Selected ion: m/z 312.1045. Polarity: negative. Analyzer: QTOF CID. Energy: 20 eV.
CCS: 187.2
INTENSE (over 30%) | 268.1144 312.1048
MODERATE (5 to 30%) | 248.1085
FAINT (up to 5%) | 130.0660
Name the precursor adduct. [M-H]-
Possible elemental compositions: C18H16FNO3 (+1.1 ppm), C13H16F5NO2 (+5.3 ppm), C9H21FN5O2PS (-6.3 ppm); 44 CHNOPSFCl formulas within 10 ppm
Formula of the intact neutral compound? C18H16FNO3
Product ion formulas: 268.1144 C17H15FNO-, 248.1085 C17H14NO-
Detected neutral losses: CO2 (carbon dioxide) to 268.1144
Predicted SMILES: O=C(O)c1ccc2c(c1)CCN(C(=O)c1ccc(CF)cc1)C2
